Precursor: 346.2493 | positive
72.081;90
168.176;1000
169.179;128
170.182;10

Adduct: [M+H]+
Formula: C20H31N3O2
Fragments: 168.176 C11H22N+, 72.081 C4H10N+
Rdbe: 7
Smiles: CNC(=O)c1cccc(NC(=O)C(C)N2CCCC(C(C)C)CC2)c1
Instrument: Bruker timsTOF Pro 2
Collision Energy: 40 eV
Ccs: 190.9
